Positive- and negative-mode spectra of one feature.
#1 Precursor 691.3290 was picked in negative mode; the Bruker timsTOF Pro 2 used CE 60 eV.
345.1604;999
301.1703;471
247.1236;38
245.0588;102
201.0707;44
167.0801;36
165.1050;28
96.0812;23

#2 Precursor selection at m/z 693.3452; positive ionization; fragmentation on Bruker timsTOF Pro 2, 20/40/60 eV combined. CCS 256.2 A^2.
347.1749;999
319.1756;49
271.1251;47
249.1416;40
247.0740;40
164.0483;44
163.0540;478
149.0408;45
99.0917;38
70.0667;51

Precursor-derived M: 346.1681 from 691.3290 as [2M-H]-, 346.1690 from 693.3452 as [2M+H]+.
Neutral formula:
C14H26N4O4S
Which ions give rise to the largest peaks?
from the [2M-H]- precursor, 345.1604 C14H25N4O4S-; 301.1703 C13H25N4O2S-; 247.1236 C9H19N4O2S-
Canonical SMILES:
CN1CCN(S(=O)(=O)N2CCN(C(C(=O)O)C3CC3)CC2)CC1
